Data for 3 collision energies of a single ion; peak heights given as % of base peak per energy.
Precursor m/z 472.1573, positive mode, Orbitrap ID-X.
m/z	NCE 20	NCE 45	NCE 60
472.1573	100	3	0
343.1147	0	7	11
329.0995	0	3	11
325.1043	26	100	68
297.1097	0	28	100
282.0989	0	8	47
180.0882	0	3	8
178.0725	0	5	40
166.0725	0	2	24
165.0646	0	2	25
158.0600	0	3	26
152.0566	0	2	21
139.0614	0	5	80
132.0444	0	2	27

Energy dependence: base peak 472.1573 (C20H22N7O7+) at low CE -> 297.1097 (C14H13N6O2+) at high CE.
Adduct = [M+H]+
Formula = C20H21N7O7
Smiles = Nc1nc(=O)c2c([nH]1)NCC1CN(c3ccc(C(=O)NC(CCC(=O)O)C(=O)O)cc3)C(=O)N21
